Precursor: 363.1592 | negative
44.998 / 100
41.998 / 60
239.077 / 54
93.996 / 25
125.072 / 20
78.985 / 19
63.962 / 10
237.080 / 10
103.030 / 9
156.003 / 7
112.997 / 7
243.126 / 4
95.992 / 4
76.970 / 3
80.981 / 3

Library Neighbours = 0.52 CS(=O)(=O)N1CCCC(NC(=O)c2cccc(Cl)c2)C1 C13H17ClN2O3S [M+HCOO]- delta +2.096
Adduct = [M+Cl]-
Candidate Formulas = C18H24N4O2 (-0.4 ppm), C15H28ClF3N2 (+1.5 ppm), C10H28N6O4S (+1.6 ppm), C13H25ClN8 (+2.2 ppm), C15H25FN4O3 (-3.9 ppm); 16 CHNOPSFCl formulas within 5 ppm
Formula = C18H24N4O2
Instrument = Orbitrap ID-X
Collision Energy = NCE 60%
